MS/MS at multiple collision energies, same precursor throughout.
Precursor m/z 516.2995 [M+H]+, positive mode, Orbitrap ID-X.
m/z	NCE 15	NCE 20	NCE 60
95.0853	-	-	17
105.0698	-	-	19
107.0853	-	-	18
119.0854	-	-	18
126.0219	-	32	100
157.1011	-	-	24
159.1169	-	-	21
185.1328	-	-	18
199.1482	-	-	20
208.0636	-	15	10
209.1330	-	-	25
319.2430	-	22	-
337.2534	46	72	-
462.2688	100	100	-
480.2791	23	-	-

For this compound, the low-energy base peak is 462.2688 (C26H40NO4S+) and the high-energy base peak is 126.0219 (C2H8NO3S+).
Which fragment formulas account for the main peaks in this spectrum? 480.2791 C26H42NO5S+, 462.2688 C26H40NO4S+, 337.2534 C24H33O+, 208.0636 C7H14NO4S+, 199.1482 C15H19+, 185.1328 C14H17+, 159.1169 C12H15+, 157.1011 C12H13+
Neutral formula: C26H45NO7S
Translate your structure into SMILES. C1C(O)C2C(CC(O)C3(C)C(C(C)CCC(=O)NCCS(=O)(=O)O)CCC23)C2(C)CCC(O)CC12
Family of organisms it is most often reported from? Hominidae
